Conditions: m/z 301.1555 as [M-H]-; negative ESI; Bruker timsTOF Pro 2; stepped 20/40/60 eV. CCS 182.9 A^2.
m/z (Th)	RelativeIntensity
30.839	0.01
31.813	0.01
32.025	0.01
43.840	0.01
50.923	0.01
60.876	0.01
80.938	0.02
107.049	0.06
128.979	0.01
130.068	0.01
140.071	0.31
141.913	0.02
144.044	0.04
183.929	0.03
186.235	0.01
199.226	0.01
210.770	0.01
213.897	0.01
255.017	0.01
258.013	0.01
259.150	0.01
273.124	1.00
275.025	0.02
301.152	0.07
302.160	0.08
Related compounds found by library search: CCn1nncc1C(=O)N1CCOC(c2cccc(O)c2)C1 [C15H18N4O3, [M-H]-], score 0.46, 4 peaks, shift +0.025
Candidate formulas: C17H22N2O3 (-0.9 ppm), C9H24ClFN6O2 (-1.8 ppm), C12H25F3N2OS (-3.9 ppm); 23 CHNOPSFCl formulas within 10 ppm
Formula: C17H22N2O3
Please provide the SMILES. COc1cccc(C2(NC(=O)C3CCC(=O)N3C)CCC2)c1
Known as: (2R)-N-[1-(3-methoxyphenyl)cyclobutyl]-1-methyl-5-oxopyrrolidine-2-carboxamide
